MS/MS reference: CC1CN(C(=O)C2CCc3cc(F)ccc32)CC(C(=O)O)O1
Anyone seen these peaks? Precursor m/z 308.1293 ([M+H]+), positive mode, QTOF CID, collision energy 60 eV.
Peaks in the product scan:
mz,intensity,formula
83.0300,2,
109.0453,34,C7H6F+
115.0546,75,C9H7+
133.0458,43,C9H6F+
135.0609,100,C9H8F+
Collision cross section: 170.6
